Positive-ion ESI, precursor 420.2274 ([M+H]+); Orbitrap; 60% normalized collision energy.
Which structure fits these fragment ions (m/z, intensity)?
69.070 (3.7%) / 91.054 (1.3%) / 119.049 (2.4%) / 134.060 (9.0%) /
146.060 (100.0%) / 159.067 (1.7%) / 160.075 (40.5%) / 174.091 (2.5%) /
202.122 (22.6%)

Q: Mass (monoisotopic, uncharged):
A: 419.2209
Q: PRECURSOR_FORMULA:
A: C25H30N3O3+
Q: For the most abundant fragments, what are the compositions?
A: 202.122 C13H16NO+; 160.075 C10H10NO+; 146.060 C9H8NO+; 134.060 C8H8NO+; 69.070 C5H9+
Q: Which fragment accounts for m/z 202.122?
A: C13H16NO+
Q: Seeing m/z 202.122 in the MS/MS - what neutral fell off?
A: C12H14N2O2
Q: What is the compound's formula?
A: C25H29N3O3
Q: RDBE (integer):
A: 13
Q: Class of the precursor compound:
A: Organic acids and derivatives / Carboxylic acids and derivatives
Q: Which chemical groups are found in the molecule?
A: amide; lactam; methoxy; benzene ring; indole
Q: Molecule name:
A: EiM08-27871
Q: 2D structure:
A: COc1ccc2[nH]cc(CCNC(=O)C(CC(C)C)N3Cc4ccccc4C3=O)c2c1
